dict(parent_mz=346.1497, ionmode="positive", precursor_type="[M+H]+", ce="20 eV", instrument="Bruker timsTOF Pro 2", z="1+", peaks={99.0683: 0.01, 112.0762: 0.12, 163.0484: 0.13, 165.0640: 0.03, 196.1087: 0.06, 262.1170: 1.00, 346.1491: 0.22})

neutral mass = 345.1413
candidate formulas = C13H23ClF3N3O2 (-1.9 ppm), C14H18F3N5O2 (+3.4 ppm), C16H24FNO4S (+4.1 ppm), C9H19ClF3N9 (+5.9 ppm), C11H22F3N5O2S (-6.4 ppm); 56 CHNOPSFCl formulas within 10 ppm
formula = C14H18F3N5O2
smiles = Cc1noc(C2C(C)OCCN2Cc2nccn2CC(F)(F)F)n1
